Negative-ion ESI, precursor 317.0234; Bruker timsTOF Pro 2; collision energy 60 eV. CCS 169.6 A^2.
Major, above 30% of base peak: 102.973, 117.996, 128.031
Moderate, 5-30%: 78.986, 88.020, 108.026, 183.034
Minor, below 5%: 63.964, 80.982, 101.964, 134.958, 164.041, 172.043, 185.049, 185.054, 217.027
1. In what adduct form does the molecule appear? [M-H]-
2. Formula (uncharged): C12H12F2N2O2S2
3. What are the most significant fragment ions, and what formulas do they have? 128.031 C6H4F2N-; 108.026 C6H3FN-; 88.020 C6H2N-; 78.986 CH3O2S-; 63.964 O2S-
4. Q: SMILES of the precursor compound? CS(=O)(=O)Cc1nc(CNc2c(F)cccc2F)cs1
5. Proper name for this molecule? 2,6-difluoro-N-{[2-(methanesulfonylmethyl)-1,3-thiazol-4-yl]methyl}aniline
